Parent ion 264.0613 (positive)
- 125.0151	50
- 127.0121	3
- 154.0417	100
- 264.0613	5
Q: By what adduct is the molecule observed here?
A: [M+H]+
Q: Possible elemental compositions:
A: C14H14ClNS (+1.8 ppm), C10H15FNO2PS (-1.9 ppm), C11H15ClFNOS (-2.5 ppm), C6H12F3N3O3S (-4.3 ppm), C5H15Cl2N5O3 (-4.5 ppm); 14 CHNOPSFCl formulas within 5 ppm
Q: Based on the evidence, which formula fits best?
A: C14H14ClNS
Q: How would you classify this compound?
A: Thienopyridines
Q: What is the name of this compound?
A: ticlopidine
Q: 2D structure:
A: Clc1ccccc1CN1CCc2sccc2C1
Q: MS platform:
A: Orbitrap ID-X
Q: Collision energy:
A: NCE 30
